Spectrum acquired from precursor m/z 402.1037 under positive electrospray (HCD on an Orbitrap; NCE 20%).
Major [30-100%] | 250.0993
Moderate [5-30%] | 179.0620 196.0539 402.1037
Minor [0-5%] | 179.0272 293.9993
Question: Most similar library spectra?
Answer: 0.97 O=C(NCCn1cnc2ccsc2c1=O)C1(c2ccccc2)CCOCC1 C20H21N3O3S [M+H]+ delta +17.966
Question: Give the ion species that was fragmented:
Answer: [M+H]+
Question: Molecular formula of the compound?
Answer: C20H20ClN3O2S
Question: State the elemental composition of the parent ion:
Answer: C20H21ClN3O2S+
Question: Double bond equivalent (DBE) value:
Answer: 12
Question: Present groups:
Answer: amide; benzene ring; thiophene; pyrimidine; aryl chloride
Question: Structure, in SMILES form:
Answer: O=C(NCCn1cnc2ccsc2c1=O)C1(c2ccc(Cl)cc2)CCCC1
